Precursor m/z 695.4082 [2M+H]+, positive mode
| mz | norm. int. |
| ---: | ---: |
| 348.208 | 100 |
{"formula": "C22H25N3O", "fragments": "348.208 C22H26N3O+", "instrument": "Bruker timsTOF Pro 2", "collision_energy": "20 eV", "ccs": "258.1"}
